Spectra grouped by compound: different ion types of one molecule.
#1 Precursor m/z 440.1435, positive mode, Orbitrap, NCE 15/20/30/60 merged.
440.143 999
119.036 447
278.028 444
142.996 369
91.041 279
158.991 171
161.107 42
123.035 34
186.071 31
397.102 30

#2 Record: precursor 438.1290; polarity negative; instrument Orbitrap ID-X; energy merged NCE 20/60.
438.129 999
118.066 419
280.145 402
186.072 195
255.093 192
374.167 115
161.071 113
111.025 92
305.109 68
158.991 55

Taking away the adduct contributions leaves 439.1362 from 440.1435 as [M+H]+, 439.1363 from 438.1290 as [M-H]-.
{"formula": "C23H22FN3O3S", "fragments": "from the [M-H]- precursor, 280.145 C17H18N3O-, 161.071 C9H9N2O-, 118.066 C8H8N-", "smiles": "O=C(c1cccc(NS(=O)(=O)c2cccc(F)c2)c1)N1CCN(c2ccccc2)CC1"}
